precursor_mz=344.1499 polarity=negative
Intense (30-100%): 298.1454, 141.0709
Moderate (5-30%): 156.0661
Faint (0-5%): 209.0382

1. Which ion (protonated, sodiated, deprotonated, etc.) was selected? [M+HCOO]-
2. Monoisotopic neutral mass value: 299.1521
3. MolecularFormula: C18H21NO3
4. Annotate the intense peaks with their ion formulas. 298.1454 C18H20NO3-, 156.0661 C7H10NO3-, 141.0709 C11H9-
5. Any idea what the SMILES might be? O=C(Cc1cccc2ccccc12)NCC1(O)CCOCC1
6. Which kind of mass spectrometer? Bruker timsTOF Pro 2
7. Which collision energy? 20/40/60 eV combined
8. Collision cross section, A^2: 182.9
